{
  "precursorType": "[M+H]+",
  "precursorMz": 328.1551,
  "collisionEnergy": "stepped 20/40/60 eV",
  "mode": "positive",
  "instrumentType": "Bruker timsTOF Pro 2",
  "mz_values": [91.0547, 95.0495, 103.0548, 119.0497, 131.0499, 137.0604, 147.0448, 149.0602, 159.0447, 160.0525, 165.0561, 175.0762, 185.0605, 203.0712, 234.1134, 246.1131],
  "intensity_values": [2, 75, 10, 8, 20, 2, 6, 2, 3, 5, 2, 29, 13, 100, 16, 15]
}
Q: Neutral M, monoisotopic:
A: 327.1471
Q: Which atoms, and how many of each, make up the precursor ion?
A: C19H22NO4+
Q: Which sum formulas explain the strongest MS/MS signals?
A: 246.1131 C14H16NO3+; 234.1134 C13H16NO3+; 203.0712 C12H11O3+; 185.0605 C12H9O2+; 175.0762 C11H11O2+; 131.0499 C9H7O+; 103.0548 C8H7+; 95.0495 C6H7O+
Q: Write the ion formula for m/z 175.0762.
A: C11H11O2+
Q: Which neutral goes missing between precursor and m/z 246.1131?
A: C5H6O
Q: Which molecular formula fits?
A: C19H21NO4
Q: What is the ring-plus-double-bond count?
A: 10
Q: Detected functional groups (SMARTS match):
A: amide; benzene ring; furan
Q: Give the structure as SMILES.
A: C1COc2cc(C3CC3C(=O)N(C)Cc3ccc(C)o3)ccc2O1
